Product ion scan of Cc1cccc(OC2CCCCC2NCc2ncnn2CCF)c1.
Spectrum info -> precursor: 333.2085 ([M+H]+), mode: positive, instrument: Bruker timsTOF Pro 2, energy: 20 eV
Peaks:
  Ion m/z Rel. Int.
-------------------
  81.0706     0.027
 110.0969     0.217
 116.0622     0.097
 189.1279     0.030
 218.1547     1.000
 225.1513     0.137
 333.2090     0.231
CCS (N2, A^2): 182.8
